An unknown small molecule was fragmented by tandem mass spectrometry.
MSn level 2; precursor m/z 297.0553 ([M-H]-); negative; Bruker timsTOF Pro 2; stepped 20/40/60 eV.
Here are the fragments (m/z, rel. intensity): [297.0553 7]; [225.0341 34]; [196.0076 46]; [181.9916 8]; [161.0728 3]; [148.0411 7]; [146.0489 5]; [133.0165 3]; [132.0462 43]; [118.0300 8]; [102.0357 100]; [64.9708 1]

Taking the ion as [M-H]-, the neutral mass is 297.0553 + 1.0073 = 298.0626 Da.
Mass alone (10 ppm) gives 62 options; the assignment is C12H14N2O5S, error +0.8 ppm, RDBE 7.
Main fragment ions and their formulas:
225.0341 C9H9N2O3S-, loss of C3H4O2
196.0076 C8H6NO3S-, loss of C4H7NO2
181.9916 C7H4NO3S-, loss of C5H9NO2
132.0462 C8H6NO-, loss of C4H7NO4S
118.0300 C7H4NO-, loss of C5H9NO4S
102.0357 C7H4N-, loss of C5H9NO5S
Which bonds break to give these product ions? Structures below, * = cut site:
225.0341 *N(C)S(=O)(=O)c1ccc(C#N)cc1OC
196.0076 *S(=O)(=O)c1ccc(C#N)cc1OC
181.9916 *Oc1cc(C#N)ccc1S(*)(=O)=O
132.0462 *c1ccc(C#N)cc1OC
Identification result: 2-(N-methyl-4-cyano-2-methoxybenzenesulfonamido)propanoic acid (C12H14N2O5S) with SMILES COc1cc(C#N)ccc1S(=O)(=O)N(C)C(C)C(=O)O.
